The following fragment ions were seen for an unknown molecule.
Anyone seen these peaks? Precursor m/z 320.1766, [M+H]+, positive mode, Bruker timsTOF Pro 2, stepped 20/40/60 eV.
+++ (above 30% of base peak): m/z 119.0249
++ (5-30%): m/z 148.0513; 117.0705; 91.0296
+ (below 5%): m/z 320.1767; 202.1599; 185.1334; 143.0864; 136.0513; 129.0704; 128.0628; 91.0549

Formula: C20H21N3O
Smiles: N#Cc1cc(C(=O)N2CC3(CCCCC3)C2c2ccccc2)c[nH]1
